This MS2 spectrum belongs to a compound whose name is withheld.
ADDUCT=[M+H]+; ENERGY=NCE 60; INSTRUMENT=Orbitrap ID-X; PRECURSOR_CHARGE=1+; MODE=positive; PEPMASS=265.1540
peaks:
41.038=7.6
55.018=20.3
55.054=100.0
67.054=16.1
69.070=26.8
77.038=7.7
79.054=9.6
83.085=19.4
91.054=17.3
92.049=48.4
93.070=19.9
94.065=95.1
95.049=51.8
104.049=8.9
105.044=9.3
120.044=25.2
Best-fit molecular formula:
C14H20N2O3
Identify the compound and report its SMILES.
c1ccccc1NC(=O)CCCCCCC(=O)NO
What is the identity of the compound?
Vorinostat
Natural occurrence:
Humicola fuscoatra
